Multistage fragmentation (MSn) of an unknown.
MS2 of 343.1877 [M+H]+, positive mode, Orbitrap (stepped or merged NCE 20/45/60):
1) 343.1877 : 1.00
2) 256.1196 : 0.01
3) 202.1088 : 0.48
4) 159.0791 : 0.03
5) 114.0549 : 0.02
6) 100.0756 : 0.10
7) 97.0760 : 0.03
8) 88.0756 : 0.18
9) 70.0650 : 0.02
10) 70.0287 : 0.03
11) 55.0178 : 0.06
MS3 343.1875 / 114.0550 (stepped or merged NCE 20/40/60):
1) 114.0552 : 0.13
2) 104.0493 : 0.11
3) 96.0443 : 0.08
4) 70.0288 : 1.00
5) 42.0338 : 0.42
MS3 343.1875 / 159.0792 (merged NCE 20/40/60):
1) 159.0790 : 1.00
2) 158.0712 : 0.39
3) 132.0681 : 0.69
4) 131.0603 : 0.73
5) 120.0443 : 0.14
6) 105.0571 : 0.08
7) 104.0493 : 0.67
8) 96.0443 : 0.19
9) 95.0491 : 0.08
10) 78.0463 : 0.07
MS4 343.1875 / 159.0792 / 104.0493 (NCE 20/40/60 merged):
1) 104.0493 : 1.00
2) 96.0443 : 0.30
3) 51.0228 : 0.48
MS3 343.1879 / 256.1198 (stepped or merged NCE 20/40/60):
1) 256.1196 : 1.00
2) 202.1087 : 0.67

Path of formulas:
C17H23N6O2+, minus C12H15N5 gives C5H8NO2+
C17H23N6O2+, minus C4H9NO gives C13H14N5O+
Q: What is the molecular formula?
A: C17H22N6O2
Q: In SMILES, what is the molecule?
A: n1c(C)cc(C)n1-c1cc(N2CC(C(=O)N3CCOCC3)C2)ncn1
